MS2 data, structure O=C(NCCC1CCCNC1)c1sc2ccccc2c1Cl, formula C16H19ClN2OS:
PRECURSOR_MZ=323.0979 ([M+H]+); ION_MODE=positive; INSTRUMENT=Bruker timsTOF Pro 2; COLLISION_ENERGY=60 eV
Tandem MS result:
ProductMz	Relative	assignment
84.081	3	C5H10N+
112.113	10	C7H14N+
123.000	28
132.003	19	C8H4S+
166.972	100	C8H4ClS+
194.967	61	C9H4ClOS+
CCS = 178.9
